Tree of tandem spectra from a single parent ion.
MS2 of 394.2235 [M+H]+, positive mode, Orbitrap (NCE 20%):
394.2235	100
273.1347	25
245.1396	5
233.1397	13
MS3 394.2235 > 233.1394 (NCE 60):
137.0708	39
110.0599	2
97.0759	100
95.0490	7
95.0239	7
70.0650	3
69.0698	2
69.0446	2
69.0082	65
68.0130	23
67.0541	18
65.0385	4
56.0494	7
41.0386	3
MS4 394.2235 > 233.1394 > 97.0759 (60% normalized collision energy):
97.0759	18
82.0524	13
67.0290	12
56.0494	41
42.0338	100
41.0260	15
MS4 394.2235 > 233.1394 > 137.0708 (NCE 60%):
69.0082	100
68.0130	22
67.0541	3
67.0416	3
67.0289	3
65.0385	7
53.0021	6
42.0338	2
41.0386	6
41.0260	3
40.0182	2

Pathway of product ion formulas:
C22H28N5O2+ -(C10H11NO)-> C12H17N4O+ -(C7H8N2O)-> C5H9N2+
C22H28N5O2+ -(C10H11NO)-> C12H17N4O+ -(C5H8N2)-> C7H9N2O+
MolecularFormula: C22H27N5O2. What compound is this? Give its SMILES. CCCc1cc(=O)n(CC(=O)NCCc2ccccc2)c(-n2nc(C)cc2C)n1.
